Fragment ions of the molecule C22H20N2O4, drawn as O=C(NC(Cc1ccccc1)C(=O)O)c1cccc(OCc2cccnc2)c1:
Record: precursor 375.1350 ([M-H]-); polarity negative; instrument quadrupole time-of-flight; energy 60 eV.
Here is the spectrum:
BIG PEAKS: 92.0254 / 147.0325 | MID-SIZE PEAKS: 91.0546 / 93.0334 / 118.0299 / 121.0287 / 146.0242 / 238.0878 | SMALL PEAKS: 105.0346 / 120.0460 / 184.0764
Ion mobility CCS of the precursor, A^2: 186.1
